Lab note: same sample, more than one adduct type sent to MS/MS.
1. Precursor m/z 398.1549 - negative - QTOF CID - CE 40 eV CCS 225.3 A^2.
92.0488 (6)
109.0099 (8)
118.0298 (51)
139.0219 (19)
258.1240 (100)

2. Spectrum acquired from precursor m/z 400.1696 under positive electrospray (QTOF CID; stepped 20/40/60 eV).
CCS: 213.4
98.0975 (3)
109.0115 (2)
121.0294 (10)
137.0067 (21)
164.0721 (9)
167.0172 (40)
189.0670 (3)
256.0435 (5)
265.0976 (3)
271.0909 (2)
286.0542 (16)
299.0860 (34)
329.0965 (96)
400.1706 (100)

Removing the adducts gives 399.1622 from 398.1549 as [M-H]-, 399.1623 from 400.1696 as [M+H]+.
- What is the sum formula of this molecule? C21H25N3O3S
- Product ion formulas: from the [M-H]- precursor, 258.1240 C14H16N3O2-; 139.0219 C7H7OS-; 118.0298 C7H4NO-; 92.0488 C6H6N-
- Output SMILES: O=C(NCCN1CCCC1)c1ccc(NC(=O)c2cc3c(s2)CCOC3)cc1
